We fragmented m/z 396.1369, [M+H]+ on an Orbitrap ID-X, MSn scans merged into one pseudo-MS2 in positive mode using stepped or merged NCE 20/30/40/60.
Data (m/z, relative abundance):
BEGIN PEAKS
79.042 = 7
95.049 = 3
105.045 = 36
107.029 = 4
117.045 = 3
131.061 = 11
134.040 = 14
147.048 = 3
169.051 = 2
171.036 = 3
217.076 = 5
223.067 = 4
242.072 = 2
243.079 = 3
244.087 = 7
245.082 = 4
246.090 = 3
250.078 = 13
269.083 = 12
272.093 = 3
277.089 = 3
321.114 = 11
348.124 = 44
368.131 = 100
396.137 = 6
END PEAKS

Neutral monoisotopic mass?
395.1295
Formula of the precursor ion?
C22H15FN7+
Main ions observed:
250.078 C15H9FN3+, 243.079 C11H8FN6+, 217.076 C15H9N2+, 171.036 C10H4FN2+
Which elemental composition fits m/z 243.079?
C11H8FN6+
Precursor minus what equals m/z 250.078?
C7H6N4
Molecular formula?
C22H14FN7
How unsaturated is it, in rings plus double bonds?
19
What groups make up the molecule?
benzene ring; pyridine; pyrimidine; aryl fluoride
SMILES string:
Fc1ccccc1-c1nc(-c2cccnc2)ncc1-c1nnnn1-c1ccccc1
